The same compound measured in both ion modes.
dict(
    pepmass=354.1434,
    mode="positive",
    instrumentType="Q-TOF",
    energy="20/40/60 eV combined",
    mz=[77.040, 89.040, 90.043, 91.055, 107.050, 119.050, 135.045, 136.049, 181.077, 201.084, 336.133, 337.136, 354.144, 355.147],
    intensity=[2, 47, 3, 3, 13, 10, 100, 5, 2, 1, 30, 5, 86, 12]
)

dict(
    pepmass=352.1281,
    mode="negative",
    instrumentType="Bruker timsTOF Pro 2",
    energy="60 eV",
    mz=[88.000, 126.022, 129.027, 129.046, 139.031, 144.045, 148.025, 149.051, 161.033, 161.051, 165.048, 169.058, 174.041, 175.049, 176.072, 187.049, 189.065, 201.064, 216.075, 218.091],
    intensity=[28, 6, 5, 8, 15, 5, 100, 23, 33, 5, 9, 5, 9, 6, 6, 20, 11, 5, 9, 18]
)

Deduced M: 353.1361 from 354.1434 as [M+H]+; 353.1354 from 352.1281 as [M-H]-.
{"formula": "C17H18F3N3O2", "fragments": "from the [M-H]- precursor, 218.091 C9H11F3N3-; 187.049 C8H6F3N2-; 161.033 C6H4F3N2-; 149.051 C8H6FN2-; 148.025 C5H3F3N2-", "smiles": "O=C(c1cccc(CO)c1)N1CCCC(c2ncc(C(F)(F)F)[nH]2)C1"}
